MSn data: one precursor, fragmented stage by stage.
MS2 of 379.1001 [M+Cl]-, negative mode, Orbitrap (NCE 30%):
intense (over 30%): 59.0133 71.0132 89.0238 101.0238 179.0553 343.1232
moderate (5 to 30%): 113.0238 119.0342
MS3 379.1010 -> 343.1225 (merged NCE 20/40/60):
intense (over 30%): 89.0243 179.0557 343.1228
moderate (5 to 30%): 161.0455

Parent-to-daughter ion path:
C12H24ClO11- -(ClH)-> C12H23O11-
From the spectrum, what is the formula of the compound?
C12H24O11
Is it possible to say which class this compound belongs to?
Fatty Acyls / Fatty acyl glycosides
Metabolite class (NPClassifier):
Carbohydrates; Saccharides
Proposed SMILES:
OCC(O)C(O)C(OC1OC(CO)C(O)C(O)C1O)C(O)CO
